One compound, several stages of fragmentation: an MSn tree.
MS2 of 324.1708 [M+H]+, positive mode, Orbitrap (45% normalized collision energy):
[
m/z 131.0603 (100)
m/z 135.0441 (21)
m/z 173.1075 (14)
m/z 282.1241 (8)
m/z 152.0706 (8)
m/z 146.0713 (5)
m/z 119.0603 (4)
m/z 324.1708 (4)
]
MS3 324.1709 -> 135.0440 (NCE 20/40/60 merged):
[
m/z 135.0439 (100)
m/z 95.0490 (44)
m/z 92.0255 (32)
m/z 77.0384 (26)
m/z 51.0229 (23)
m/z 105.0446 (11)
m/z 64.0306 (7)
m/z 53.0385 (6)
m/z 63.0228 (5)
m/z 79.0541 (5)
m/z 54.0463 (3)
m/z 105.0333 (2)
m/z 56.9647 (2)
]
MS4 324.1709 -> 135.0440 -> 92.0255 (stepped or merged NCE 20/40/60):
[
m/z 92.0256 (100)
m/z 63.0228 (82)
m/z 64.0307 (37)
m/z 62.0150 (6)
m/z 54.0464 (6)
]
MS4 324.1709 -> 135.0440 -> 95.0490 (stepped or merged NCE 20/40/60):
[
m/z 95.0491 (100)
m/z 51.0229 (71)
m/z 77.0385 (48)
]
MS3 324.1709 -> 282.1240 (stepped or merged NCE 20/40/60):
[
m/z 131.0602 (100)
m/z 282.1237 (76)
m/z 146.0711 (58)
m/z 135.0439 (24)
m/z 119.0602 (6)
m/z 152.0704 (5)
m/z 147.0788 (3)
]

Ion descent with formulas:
C19H22N3O2+ -(C11H15N3)-> C8H7O2+ -(C2H3O)-> C6H4O+
C19H22N3O2+ -(C11H15N3)-> C8H7O2+ -(C2O)-> C6H7O+
C19H22N3O2+ -(C3H6)-> C16H16N3O2+
formula: C19H21N3O2
name: 2-METHOXY-N-{[1-(PROPAN-2-YL)-1H-1,3-BENZODIAZOL-5-YL]METHYL}BENZAMIDE
smiles: c1cc2c(cc1CNC(=O)c1ccccc1OC)ncn2C(C)C
